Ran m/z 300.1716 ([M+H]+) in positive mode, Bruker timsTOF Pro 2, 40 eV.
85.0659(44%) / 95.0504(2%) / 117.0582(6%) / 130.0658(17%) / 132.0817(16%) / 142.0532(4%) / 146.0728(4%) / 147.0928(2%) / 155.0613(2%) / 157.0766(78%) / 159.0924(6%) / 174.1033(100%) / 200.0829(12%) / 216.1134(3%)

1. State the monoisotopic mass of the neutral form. 299.1634
2. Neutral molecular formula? C17H21N3O2
3. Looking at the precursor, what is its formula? C17H22N3O2+
4. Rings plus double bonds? 9
5. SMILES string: COC1(Cc2nc(-c3nccc4c3CCCC4)no2)CCC1
